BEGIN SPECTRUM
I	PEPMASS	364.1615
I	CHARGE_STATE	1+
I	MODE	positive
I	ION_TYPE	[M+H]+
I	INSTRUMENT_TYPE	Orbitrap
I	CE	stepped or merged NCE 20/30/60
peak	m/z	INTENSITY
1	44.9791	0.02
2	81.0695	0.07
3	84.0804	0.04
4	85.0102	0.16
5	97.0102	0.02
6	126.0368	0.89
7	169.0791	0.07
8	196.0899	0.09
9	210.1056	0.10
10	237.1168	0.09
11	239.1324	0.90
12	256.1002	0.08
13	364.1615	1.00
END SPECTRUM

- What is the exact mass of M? 363.1551
- Formula: C17H25N5S2
- Major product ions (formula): 239.1324 C11H19N4S+; 237.1168 C11H17N4S+; 210.1056 C10H16N3S+; 196.0899 C9H14N3S+; 126.0368 C6H8NS+
- Total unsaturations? 8
- Substructures: tertiary amine, thioether, piperazine, thiazole, pyrimidine
- Structure, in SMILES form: CSc1nc(C)c(C)c(N2CCN(Cc3sc(C)nc3C)CC2)n1
